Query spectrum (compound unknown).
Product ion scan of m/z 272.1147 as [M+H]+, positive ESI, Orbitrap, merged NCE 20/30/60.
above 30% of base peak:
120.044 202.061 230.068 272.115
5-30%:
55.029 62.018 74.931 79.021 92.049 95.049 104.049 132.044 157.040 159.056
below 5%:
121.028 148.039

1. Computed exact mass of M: 271.1069
2. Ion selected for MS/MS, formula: C13H14N5O2+
3. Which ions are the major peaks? 230.068 C10H8N5O2+; 95.049 C6H7O+
4. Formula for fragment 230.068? C10H8N5O2+
5. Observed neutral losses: C3H6 (propene) to 230.068
6. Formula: C13H13N5O2
7. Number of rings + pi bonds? 10
8. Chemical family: Triazolopyrimidines
9. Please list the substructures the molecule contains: benzene ring, pyrimidine
10. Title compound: Zaprinast
11. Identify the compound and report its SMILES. CCCOc1ccccc1-c1nc2[nH][nH]nc-2c(=O)n1
